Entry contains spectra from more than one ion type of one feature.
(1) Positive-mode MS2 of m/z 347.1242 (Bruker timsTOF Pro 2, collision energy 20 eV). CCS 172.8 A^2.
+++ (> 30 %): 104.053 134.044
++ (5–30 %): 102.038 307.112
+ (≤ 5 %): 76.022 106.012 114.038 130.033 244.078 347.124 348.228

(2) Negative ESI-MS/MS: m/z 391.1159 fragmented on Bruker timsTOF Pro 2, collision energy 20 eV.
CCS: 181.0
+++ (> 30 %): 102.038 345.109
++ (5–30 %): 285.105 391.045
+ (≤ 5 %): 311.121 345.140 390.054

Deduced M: 346.1169 from 347.1242 as [M+H]+; 346.1177 from 391.1159 as [M+HCOO]-.
Question: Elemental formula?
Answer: C15H20F2N2O3S
Question: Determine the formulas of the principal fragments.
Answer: from the [M+HCOO]- precursor, 345.109 C15H19F2N2O3S-; 285.105 C13H15F2N2O3-; 102.038 C4H8NS-
Question: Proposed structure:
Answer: COc1ccc(CCNC(=O)N2CCSCC2)cc1OC(F)F
